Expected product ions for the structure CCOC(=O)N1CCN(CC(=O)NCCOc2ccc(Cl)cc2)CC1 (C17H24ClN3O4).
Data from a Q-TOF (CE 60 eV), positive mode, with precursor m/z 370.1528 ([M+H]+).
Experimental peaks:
m/z          rel_int
=========================
68.0494      3
70.0288      8
70.0653      49
82.0528      3
82.0654      7
83.0604      9
84.0684      19
84.0810      5
88.0395      12
97.0763      91
99.0920      89
114.0555     7
125.0713     18
141.0661     2
142.0743     31
143.0821     100
171.1136     39
CCS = 190.8
